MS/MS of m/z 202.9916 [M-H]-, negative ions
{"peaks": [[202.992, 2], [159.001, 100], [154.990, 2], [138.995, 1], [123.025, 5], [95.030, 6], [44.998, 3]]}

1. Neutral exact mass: 203.9989
2. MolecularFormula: C8H6ClFO3
3. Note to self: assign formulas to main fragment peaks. 159.001 C7H5ClFO-, 123.025 C7H4FO-, 95.030 C6H4F-, 44.998 CHO2-
4. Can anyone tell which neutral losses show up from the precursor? CO2 (carbon dioxide) to 159.001
5. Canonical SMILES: O=C(O)C(O)c1ccc(Cl)cc1F
6. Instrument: Orbitrap ID-X
7. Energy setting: NCE 20
